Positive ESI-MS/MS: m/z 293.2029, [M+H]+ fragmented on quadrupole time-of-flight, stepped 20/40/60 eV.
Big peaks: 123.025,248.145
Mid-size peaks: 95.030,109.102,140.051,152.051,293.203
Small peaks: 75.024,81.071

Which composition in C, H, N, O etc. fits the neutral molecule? C17H25FN2O. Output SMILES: CN(C)C1(CNC(=O)c2ccc(F)cc2)CCCCCC1.
